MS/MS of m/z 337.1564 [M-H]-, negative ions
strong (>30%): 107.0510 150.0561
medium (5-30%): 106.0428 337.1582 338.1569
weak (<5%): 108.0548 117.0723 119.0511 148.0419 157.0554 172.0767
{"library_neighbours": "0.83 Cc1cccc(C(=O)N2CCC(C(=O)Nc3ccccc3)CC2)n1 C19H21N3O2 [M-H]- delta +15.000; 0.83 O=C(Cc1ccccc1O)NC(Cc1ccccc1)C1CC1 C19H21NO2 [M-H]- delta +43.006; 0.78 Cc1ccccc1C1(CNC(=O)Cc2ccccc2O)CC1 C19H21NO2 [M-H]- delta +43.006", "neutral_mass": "338.1630", "candidate_formulas": "C20H22N2O3 (+1.9 ppm), C10H20F6N6 (-5.0 ppm), C15H22F4N2O2 (+5.7 ppm), C15H20F2N6O (-8.8 ppm), C13H27N2O6P (+8.9 ppm); 44 CHNOPSFCl formulas within 10 ppm", "formula": "C20H22N2O3", "smiles": "Cc1c(O)cccc1C(=O)NCC1CC(=O)N(C)C1c1ccccc1", "instrument": "Bruker timsTOF Pro 2", "collision_energy": "40 eV", "ccs": "186.8"}
